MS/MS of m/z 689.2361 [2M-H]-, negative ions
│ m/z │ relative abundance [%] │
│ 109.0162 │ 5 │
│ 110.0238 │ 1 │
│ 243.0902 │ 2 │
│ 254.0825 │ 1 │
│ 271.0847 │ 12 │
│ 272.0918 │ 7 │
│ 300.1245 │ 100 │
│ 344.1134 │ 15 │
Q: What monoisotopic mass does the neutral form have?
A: 345.1212
Q: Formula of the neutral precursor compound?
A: C18H19NO6
Q: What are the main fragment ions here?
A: 344.1134 C18H18NO6-, 300.1245 C17H18NO4-, 272.0918 C15H14NO4-
Q: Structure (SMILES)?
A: CCOc1cc2c(cc1CNC(=O)c1ccc(C(=O)O)o1)OC(C)C2
Q: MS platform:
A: Bruker timsTOF Pro 2
Q: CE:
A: 40 eV
Q: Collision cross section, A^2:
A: 245.8
